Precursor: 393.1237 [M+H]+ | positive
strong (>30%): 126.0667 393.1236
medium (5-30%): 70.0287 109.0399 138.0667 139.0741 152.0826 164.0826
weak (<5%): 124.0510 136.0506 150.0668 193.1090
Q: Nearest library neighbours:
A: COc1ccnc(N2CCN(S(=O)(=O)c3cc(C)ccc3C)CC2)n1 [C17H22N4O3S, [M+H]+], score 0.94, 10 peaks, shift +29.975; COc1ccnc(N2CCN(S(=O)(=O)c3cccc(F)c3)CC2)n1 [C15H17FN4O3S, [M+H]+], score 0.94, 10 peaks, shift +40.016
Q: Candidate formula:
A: C17H20N4O5S
Q: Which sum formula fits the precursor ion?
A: C17H21N4O5S+
Q: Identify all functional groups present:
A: ester, methoxy, sulfonamide, benzene ring, piperazine, pyrimidine
Q: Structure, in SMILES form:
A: COC(=O)c1cccc(S(=O)(=O)N2CCN(c3nccc(OC)n3)CC2)c1
Q: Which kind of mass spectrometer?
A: Bruker timsTOF Pro 2
Q: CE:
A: stepped 20/40/60 eV
Q: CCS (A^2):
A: 189.2
